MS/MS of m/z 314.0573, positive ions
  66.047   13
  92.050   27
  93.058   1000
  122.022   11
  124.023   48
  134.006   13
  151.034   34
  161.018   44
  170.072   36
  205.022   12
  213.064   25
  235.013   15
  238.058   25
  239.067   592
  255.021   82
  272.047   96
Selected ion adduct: [M+H]+
Deduce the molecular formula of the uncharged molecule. C13H10F3N3OS
Which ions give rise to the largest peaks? 272.047 C11H9F3N3S+; 255.021 C11H6F3N2S+
SMILES: CC(=O)Nc1ccc(Sc2nccc(C(F)(F)F)n2)cc1
MS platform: Bruker timsTOF Pro 2
Energy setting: 40 eV
CCS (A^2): 169.1
